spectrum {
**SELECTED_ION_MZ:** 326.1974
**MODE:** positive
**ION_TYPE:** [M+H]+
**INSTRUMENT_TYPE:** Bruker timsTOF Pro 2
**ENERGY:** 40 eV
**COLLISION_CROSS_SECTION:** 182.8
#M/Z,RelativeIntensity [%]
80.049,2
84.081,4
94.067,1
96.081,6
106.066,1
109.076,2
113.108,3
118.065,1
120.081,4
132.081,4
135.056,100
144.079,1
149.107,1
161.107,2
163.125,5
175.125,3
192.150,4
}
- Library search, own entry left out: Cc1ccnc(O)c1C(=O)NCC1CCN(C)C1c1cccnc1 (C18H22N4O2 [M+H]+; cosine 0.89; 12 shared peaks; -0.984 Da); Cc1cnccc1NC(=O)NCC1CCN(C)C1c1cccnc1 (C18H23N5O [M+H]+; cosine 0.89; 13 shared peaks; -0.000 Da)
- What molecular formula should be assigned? C18H23N5O
- Assign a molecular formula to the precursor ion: C18H24N5O+
- Top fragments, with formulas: 163.125 C10H15N2+; 135.056 C7H7N2O+; 120.081 C8H10N+; 96.081 C6H10N+; 84.081 C5H10N+
- Elucidated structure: Cc1ccc(NC(=O)NCC2CCN(C)C2c2cccnc2)cn1
